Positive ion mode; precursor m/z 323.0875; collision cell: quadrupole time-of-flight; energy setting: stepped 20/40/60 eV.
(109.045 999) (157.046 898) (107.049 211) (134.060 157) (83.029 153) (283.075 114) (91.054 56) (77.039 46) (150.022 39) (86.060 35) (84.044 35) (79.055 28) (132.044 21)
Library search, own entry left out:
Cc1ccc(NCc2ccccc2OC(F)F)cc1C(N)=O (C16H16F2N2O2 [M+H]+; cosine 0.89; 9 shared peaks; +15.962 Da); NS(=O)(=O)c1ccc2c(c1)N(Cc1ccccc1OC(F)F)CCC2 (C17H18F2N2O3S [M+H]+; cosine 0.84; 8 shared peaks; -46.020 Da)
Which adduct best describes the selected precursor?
[M+H]+
Candidate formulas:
C10H10F4N6O2 (+0.3 ppm), C12H22ClF3S2 (-0.4 ppm), C12H16F2N2O4S (+1.1 ppm), C8H16ClN8O2P (-6.2 ppm), C13H15N4O4P (-8.9 ppm); 87 CHNOPSFCl formulas within 10 ppm
So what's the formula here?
C12H16F2N2O4S
Fragment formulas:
283.075 C12H15N2O4S+, 157.046 C8H7F2O+, 134.060 C8H8NO+, 109.045 C7H6F+, 107.049 C7H7O+
Characteristic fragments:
91.054 = benzyl/tropylium, 77.039 = phenyl
Proposed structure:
O=S(=O)(NCc1ccccc1OC(F)F)N1CCOCC1
